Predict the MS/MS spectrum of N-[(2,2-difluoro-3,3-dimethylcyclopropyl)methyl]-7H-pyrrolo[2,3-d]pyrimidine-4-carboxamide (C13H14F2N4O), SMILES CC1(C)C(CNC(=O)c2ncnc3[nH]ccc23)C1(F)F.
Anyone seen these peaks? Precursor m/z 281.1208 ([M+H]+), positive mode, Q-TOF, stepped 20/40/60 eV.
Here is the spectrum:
(77.020,6) = C3H3F2+
(77.039,12) = C6H5+
(79.054,15) = C6H7+
(91.031,8)
(99.061,18) = C6H8F+
(118.040,100) = C6H4N3+
(146.035,12) = C7H4N3O+
(163.062,19) = C7H7N4O+
(175.062,24) = C8H7N4O+
(241.109,16) = C13H13N4O+
(261.115,6) = C13H14FN4O+
(281.122,16) = C13H15F2N4O+
CCS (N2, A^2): 164.0
